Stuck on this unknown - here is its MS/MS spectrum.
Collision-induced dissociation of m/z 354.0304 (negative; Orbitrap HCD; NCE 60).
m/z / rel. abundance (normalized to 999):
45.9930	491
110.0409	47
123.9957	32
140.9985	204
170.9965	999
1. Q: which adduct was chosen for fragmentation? [M+HCOO]-
2. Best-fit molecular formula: C13H9ClFN3O3
3. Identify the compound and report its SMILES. O=C(Nc1ccc(F)cc1)Nc1ccc(Cl)c([N+](=O)[O-])c1
4. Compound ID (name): DTHIB
